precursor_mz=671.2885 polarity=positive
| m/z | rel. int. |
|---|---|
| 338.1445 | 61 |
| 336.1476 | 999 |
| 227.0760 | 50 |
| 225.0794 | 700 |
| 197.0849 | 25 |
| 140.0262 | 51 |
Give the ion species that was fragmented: [2M+H]+
Give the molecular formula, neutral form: C17H22ClN3O2
Structure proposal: NC1CCCC1C(=O)N(C)C1CCN(c2ccccc2Cl)C1=O
Identify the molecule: 2-amino-N-[1-(2-chlorophenyl)-2-oxopyrrolidin-3-yl]-N-methylcyclopentane-1-carboxamide
Instrument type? Bruker timsTOF Pro 2
CE: stepped 20/40/60 eV
Collision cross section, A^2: 245.7
